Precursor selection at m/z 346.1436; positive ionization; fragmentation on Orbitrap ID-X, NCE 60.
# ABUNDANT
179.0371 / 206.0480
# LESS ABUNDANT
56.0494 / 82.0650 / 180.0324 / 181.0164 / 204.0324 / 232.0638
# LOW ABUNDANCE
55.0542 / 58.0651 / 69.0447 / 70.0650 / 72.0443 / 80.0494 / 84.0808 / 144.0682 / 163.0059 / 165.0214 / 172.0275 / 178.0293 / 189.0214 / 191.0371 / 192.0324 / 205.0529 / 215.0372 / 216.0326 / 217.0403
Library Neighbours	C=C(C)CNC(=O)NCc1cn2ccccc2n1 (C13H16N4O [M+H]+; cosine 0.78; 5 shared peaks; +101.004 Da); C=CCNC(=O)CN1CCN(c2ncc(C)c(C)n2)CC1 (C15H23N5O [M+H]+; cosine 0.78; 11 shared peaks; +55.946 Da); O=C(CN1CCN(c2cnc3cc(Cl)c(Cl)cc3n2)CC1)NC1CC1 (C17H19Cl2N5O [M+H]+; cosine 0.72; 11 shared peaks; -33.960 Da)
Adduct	[M+H]+
Formula	C17H20ClN5O
Precursor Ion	C17H21ClN5O+
Smiles	C1CC1NC(=O)CN1CCN(c2ccc3cc(Cl)cnc3n2)CC1
Name	2-[4-(6-chloro-1,8-naphthyridin-2-yl)piperazin-1-yl]-N-cyclopropylacetamide
